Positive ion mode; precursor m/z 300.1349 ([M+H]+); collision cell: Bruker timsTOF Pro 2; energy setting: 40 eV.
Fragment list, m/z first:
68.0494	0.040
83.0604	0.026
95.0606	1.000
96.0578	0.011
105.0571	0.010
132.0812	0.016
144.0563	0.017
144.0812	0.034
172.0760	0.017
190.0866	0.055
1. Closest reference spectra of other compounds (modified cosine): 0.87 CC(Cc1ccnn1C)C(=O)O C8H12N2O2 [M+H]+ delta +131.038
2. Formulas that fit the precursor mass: C10H23Cl2N5O (-1.1 ppm), C13H18FN3O4 (-1.7 ppm), C16H17N3O3 (+2.1 ppm), C9H14FN9O2 (+7.3 ppm); 31 CHNOPSFCl formulas within 10 ppm
3. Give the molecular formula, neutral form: C16H17N3O3
4. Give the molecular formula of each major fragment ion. 190.0866 C11H12NO2+, 144.0812 C10H10N+, 95.0606 C5H7N2+
5. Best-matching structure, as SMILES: C(=O)(O)C1CC1c1ccc(NC(=O)Cn2cc(C)cn2)cc1
